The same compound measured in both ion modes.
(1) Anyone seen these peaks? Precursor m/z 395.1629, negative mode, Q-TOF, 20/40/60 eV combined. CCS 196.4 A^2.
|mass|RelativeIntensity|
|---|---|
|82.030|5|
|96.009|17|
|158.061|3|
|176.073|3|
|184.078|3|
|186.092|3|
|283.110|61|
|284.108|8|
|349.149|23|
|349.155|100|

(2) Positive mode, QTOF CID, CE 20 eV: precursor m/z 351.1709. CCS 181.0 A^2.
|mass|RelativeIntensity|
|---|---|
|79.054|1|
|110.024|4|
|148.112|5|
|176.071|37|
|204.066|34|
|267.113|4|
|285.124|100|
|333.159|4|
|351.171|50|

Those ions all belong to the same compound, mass 350.1647 from 395.1629 as [M+HCOO]-, 350.1636 from 351.1709 as [M+H]+.
Proposed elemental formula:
C21H22N2O3
Major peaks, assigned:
from the [M+H]+ precursor, 285.124 C16H17N2O3+, 204.066 C11H10NO3+, 176.071 C10H10NO2+, 148.112 C10H14N+, 110.024 C5H4NO2+
SMILES:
C1(=O)C2C3C=CC(C3)C2C(=O)N1CC(=O)Nc1cccc2c1CCCC2
